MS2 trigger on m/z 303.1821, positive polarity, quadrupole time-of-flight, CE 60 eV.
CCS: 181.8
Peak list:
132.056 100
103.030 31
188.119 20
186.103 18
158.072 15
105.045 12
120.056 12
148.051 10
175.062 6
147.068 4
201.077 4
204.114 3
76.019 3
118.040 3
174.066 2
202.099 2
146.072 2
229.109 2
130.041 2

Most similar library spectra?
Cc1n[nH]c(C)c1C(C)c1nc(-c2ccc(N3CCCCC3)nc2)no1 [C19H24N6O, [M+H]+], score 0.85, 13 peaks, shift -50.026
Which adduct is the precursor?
[M+H]+
Formula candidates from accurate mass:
C9H22N10S (-0.5 ppm), C16H22N4O2 (+1.8 ppm), C14H27N2O3P (-3.7 ppm), C9H19FN10O (+6.9 ppm); 16 CHNOPSFCl formulas within 10 ppm
Give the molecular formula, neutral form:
C16H22N4O2
Structural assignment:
c1(-c2noc(C(C)(C)OC)n2)ccc(N2CCCCC2)nc1
